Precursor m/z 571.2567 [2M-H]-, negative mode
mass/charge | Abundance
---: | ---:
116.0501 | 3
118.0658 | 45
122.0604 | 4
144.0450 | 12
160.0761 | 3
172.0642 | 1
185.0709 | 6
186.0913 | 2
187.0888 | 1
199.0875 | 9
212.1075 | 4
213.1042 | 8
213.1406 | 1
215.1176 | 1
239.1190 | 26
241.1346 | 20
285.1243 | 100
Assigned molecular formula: C16H18N2O3
Major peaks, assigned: 285.1243 C16H17N2O3-, 241.1346 C15H17N2O-, 239.1190 C15H15N2O-, 213.1042 C13H13N2O-, 199.0875 C12H11N2O-, 185.0709 C11H9N2O-, 144.0450 C9H6NO-, 118.0658 C8H8N-
Structural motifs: carboxylic acid, amide, pyridine, piperidine
Predicted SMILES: O=C(O)C1C2CCN(C(=O)c3cccnc3C3CC3)CC21
Any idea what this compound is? rac-(1R,6S,7S)-3-(2-cyclopropylpyridine-3-carbonyl)-3-azabicyclo[4.1.0]heptane-7-carboxylic acid
Instrument: Bruker timsTOF Pro 2
CE: 60 eV
Collision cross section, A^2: 241.1
